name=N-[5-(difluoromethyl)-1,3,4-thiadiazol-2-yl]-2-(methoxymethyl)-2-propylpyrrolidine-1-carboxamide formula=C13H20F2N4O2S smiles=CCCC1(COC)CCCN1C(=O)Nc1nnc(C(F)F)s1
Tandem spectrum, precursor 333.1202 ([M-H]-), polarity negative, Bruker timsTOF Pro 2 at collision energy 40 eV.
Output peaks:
224.1404:100
192.1143:11
313.1130:6 C13H18FN4O2S-
164.1189:5
333.1198:5 C13H19F2N4O2S-
167.1191:4 C9H15N2O-
229.1096:4
149.9943:3 C3H2F2N3S-
174.9901:3 C4HF2N4S-
149.1086:2 C9H13N2-
281.0877:2 C12H14FN4OS-
150.0672:2
CCS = 176.0
